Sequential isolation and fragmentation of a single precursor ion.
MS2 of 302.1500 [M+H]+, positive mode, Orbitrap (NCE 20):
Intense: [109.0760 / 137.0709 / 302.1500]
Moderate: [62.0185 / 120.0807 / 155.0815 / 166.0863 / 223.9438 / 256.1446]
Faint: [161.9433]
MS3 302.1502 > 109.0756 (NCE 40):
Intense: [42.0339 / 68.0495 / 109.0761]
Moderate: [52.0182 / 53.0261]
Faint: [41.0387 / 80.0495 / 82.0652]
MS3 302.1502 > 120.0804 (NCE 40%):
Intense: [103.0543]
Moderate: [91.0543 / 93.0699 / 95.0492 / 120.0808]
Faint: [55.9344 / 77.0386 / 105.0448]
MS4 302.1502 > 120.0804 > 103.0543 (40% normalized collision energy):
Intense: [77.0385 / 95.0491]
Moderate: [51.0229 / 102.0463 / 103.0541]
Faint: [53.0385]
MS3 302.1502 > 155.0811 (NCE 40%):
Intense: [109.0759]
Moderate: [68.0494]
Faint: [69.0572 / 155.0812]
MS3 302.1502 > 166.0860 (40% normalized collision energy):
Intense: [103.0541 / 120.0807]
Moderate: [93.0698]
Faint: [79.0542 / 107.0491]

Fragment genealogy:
C16H20N3O3+ -(C10H11NO3)-> C6H9N2+
C16H20N3O3+ -(C8H10N2O3)-> C8H10N+ -(H3N)-> C8H7+
C16H20N3O3+ -(C7H8N2O)-> C9H12NO2+
Q: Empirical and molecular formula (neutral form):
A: C16H19N3O3
Q: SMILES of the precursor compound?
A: Cc1n[nH]c(C)c1CC(=O)NC(Cc1ccccc1)C(=O)O
